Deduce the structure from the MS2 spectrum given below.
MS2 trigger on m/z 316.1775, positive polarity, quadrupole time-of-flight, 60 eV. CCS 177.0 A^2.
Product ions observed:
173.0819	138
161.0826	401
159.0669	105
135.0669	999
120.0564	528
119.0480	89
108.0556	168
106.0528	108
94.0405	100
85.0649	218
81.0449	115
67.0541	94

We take [M+H]+, so the intact neutral weighs 316.1775 - 1.0073 = 315.1702 Da.
At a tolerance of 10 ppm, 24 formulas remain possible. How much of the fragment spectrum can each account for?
C16H21N5O2 +2.2 ppm, 100%
C14H26N3O3P -3.0 ppm, 97%
C11H19F2N9 -9.3 ppm, 92%
In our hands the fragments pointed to C16H21N5O2: +2.2 ppm, RDBE 9.
Can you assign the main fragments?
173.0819 C9H9N4+, loss of C7H13NO2
161.0826 C8H9N4+, loss of C8H13NO2
135.0669 C6H7N4+, loss of C10H15NO2
120.0564 C6H6N3+, loss of C10H16N2O2
85.0649 C5H9O+, loss of C11H13N5O
Taken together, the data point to O=C(C1CCCCO1)N1CCC(Nc2ccc3nccn3n2)C1 (C16H21N5O2).
